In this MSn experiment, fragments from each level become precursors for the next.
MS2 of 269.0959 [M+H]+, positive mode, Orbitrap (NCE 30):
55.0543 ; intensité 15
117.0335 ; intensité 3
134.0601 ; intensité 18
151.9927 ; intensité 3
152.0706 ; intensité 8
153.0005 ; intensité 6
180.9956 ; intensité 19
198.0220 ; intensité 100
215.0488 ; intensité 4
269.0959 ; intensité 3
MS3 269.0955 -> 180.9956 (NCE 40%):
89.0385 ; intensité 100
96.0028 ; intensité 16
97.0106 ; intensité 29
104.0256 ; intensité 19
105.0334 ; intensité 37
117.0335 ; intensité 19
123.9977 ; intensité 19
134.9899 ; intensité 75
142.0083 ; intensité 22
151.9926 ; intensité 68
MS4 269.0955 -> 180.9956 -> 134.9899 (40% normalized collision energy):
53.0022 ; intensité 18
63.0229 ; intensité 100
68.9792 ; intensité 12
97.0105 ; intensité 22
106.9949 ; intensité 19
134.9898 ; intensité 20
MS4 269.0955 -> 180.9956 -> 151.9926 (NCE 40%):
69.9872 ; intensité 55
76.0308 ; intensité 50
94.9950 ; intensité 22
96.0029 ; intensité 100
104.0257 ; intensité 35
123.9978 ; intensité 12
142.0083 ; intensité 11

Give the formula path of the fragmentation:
C12H17N2O3S+ -(C4H12N2)-> C8H5O3S+ -(CH2O2)-> C7H3OS+
C12H17N2O3S+ -(C4H12N2)-> C8H5O3S+ -(CHO)-> C7H4O2S+
Question: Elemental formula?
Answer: C12H16N2O3S
Question: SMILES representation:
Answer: c1cc(C)cc(C(=O)NCC2CC2)c1S(N)(=O)=O
